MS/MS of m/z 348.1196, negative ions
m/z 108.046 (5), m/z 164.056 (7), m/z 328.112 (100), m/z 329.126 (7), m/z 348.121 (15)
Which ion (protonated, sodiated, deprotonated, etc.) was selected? [M-H]-. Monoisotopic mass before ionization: 349.1260. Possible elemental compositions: C17H20FN3O2S (+2.4 ppm), C12H26F2NO4PS (-5.6 ppm), C18H21FNO3P (+7.4 ppm), C14H16FN7O3 (-8.6 ppm), C14H22Cl2FN5 (+9.3 ppm); 74 CHNOPSFCl formulas within 10 ppm. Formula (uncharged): C17H20FN3O2S. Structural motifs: amide; tertiary amine; pyridine; pyrrolidine; thiophene. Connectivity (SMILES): Cn1ccc(C(=O)NCC2CC(F)CN2Cc2cccs2)cc1=O. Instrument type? Bruker timsTOF Pro 2. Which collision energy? 20 eV. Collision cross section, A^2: 187.3.
